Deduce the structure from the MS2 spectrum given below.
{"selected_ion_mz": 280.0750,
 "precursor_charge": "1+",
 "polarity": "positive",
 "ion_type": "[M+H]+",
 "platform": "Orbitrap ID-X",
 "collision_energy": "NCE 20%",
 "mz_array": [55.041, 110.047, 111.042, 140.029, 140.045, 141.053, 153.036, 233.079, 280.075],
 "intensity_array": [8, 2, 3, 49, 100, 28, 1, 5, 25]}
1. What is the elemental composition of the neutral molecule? C12H13N3O3S
2. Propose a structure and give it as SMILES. n1cc([N+](=O)[O-])n(C)c1COc1ccc(SC)cc1
3. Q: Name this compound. Fexinidazole
